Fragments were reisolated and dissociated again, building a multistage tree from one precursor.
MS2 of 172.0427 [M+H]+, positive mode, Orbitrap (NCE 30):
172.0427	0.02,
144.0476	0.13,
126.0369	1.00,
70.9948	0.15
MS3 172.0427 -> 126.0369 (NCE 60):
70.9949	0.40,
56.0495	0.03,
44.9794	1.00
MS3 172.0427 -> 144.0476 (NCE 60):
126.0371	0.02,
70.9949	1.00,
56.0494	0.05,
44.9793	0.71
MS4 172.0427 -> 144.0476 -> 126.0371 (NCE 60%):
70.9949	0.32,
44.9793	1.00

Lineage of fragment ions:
C7H10NO2S+ -(CH2O2)-> C6H8NS+
C7H10NO2S+ -(CO)-> C6H10NOS+ -(H2O)-> C6H8NS+
Q: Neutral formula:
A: C7H9NO2S
Q: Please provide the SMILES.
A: CCc1nc(CC(=O)O)cs1
